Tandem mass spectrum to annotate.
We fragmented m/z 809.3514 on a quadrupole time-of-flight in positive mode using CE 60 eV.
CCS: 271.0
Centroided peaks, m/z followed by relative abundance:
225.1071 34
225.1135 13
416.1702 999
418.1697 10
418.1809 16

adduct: [2M+Na]+
neutral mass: 393.1801
precursor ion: C42H46N10NaO6+
fragments: 416.1702 C21H23N5NaO3+
formula: C21H23N5O3
rdbe: 13
groups: amide; methoxy; benzene ring; pyridine; piperidine
smiles: COc1ccccc1C(=O)NCC(=O)N1CCCC(c2nnc3ccccn23)C1
